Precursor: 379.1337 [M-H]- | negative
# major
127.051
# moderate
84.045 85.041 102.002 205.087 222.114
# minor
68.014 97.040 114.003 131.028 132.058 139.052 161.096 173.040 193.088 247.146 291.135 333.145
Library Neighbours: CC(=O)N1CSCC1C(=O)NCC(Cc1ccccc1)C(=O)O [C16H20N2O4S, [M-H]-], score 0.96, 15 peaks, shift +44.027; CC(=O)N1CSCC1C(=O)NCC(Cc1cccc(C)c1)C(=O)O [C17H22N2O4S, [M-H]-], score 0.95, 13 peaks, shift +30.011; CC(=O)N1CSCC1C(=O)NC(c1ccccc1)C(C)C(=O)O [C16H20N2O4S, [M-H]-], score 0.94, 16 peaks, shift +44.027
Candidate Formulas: C18H24N2O5S (+1.0 ppm), C9H24ClF2N8O2P (-1.8 ppm), C22H24N2S2 (+7.6 ppm), C21H26ClFOS (+8.6 ppm); 121 CHNOPSFCl formulas within 10 ppm
Formula: C18H24N2O5S
Fragments: 222.114 C12H16NO3-, 127.051 C5H7N2O2-, 102.002 C3H4NOS-
Groups: carboxylic acid; amide; thioether; benzene ring
Smiles: CCOc1ccc(CC(CNC(=O)C2CSCN2C(C)=O)C(=O)O)cc1
Name: 3-[(3-acetyl-1,3-thiazolidin-4-yl)formamido]-2-[(4-ethoxyphenyl)methyl]propanoic acid
Instrument: Bruker timsTOF Pro 2
Collision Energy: 40 eV
Ccs: 197.7
